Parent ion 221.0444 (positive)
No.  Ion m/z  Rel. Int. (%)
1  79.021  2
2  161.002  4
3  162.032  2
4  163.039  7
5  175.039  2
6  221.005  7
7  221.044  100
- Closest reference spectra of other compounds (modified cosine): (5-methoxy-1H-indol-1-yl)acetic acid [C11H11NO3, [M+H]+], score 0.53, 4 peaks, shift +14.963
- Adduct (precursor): [M+H]+
- Which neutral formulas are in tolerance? C11H8O5 (-0.2 ppm), C7H4F4N4 (-0.4 ppm), C6H9ClN4O3 (+3.7 ppm), C12H12S2 (-4.2 ppm), C4H11ClF2N4S (+4.6 ppm); 7 CHNOPSFCl formulas within 5 ppm
- Proposed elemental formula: C11H8O5
- Precursor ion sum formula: C11H9O5+
- Any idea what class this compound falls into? Phenylpropanoids and polyketides > Coumarins and derivatives
- Canonical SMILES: O=C(O)COc1ccc2ccc(=O)oc2c1
- Instrument: Orbitrap ID-X
- Collision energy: NCE 20%
